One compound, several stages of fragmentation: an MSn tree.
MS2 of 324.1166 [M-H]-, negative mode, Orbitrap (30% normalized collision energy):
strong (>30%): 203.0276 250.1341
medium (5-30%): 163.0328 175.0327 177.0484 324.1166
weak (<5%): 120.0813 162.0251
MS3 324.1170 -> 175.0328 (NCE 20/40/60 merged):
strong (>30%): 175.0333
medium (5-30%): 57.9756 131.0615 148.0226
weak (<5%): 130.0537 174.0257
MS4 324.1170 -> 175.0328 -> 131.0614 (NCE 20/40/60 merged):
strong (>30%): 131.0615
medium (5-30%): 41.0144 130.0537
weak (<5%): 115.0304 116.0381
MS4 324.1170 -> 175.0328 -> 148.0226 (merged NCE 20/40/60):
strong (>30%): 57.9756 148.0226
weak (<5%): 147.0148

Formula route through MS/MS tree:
C18H18N3OS- -(C9H11NO)-> C9H7N2S- -(CS)-> C8H7N2-
C18H18N3OS- -(C9H11NO)-> C9H7N2S- -(CHN)-> C8H6NS-
Question: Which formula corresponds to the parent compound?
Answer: C18H19N3OS
Question: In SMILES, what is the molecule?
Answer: S(CC(=O)Nc1ccc(C)c(C)c1)c1nc2ccc(C)cc2[nH]1
